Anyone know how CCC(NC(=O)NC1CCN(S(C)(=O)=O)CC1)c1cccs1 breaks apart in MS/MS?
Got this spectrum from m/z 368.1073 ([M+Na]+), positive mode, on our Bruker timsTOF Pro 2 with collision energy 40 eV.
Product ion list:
**Major (above 30% of base peak)** 118.0655 191.0818 217.0617 [C6H14N2NaO3S+]
**Moderate (5-30%)** 146.0598 161.0720 163.0882 [C9H11N2O+] 189.0662 203.1153
Ion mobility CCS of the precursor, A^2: 180.4
